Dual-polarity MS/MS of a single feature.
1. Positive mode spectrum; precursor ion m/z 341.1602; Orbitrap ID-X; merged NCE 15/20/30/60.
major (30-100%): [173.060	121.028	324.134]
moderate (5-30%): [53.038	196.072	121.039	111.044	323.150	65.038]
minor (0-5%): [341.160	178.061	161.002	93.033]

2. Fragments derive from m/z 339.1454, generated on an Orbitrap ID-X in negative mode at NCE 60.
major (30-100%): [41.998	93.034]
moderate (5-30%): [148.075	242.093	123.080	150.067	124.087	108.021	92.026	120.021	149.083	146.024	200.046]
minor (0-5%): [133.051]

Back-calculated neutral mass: 340.1529 from 341.1602 as [M+H]+, 340.1527 from 339.1454 as [M-H]-.
Question: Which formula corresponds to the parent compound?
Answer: C18H20N4O3
Question: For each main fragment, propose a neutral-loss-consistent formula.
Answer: from the [M+H]+ precursor, 324.134 C18H18N3O3+, 173.060 C11H9O2+, 121.039 C6H5N2O+, 121.028 C7H5O2+, 53.038 C4H5+
Question: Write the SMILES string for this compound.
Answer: C#CCCOc1ccc(C(=O)Nc2c(C(N)=O)n[nH]c2C(C)C)cc1
